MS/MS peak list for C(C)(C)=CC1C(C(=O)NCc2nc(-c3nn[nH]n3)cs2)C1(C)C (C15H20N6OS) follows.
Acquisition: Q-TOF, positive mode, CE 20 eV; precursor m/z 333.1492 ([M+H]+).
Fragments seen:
{81.0710, 8}
{95.0861, 3}
{107.0867, 2}
{109.0657, 5}
{109.1030, 3}
{123.1177, 99}
{138.0128, 3}
{151.1126, 100}
{183.0463, 7}
{209.0254, 3}
{305.1439, 6}
{333.1498, 5}
Collision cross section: 185.8
